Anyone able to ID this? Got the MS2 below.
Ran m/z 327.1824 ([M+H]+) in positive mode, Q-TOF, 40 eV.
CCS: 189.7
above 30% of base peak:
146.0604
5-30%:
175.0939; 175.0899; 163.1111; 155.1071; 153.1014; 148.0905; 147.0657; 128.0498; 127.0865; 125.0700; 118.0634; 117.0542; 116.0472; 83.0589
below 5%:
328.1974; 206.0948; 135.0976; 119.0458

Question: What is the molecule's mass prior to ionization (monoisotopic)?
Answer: 326.1743
Question: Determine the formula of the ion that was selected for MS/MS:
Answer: C18H23N4O2+
Question: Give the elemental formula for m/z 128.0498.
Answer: C9H6N+
Question: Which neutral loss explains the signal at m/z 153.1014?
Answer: C10H10N2O
Question: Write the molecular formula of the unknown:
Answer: C18H22N4O2
Question: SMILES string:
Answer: Cn1cc(C2CN(CCOc3ccc(C#N)cc3)CC2CO)cn1
